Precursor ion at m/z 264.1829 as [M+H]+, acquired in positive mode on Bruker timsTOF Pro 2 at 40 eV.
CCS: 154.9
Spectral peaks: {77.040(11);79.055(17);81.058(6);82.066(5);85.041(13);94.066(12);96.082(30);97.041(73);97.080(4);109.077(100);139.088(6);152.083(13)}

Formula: C13H21N5O
Smiles: Cn1nccc1CCNC(=O)N1CC2CCC2(N)C1
